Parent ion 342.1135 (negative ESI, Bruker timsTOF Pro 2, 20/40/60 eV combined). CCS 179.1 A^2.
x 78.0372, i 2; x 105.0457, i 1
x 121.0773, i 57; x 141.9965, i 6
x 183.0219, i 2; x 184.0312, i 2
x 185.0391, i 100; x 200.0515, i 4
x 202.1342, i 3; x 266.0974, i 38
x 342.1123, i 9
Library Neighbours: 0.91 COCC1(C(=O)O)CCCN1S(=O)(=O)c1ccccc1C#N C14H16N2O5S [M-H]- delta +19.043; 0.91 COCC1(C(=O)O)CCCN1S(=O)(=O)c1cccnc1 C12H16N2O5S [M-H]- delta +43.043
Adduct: [M-H]-
Candidate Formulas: C14H21N3O5S (+1.7 ppm), C11H19F2N3O7 (+4.9 ppm), C11H25N3O5S2 (-8.1 ppm), C17H23F2NS2 (-9.4 ppm); 66 CHNOPSFCl formulas within 10 ppm
Formula: C14H21N3O5S
Fragments: 266.0974 C12H16N3O2S-; 185.0391 C7H9N2O2S-; 121.0773 C7H9N2-
Groups: carboxylic acid; methoxy; sulfonamide; pyridine; pyrrolidine
Smiles: COCC1(C(=O)O)CCCN1S(=O)(=O)c1ccc(N(C)C)nc1
